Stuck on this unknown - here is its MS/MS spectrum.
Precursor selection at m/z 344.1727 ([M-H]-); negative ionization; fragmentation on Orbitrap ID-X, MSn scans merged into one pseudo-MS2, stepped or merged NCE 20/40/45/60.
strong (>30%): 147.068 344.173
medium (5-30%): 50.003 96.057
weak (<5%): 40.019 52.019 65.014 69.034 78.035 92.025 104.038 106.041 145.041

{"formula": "C17H23N5O3", "smiles": "O1CCC2(CC1)CN(C(=O)Nc1ccnc3cc(C)nn13)CC(C)O2"}
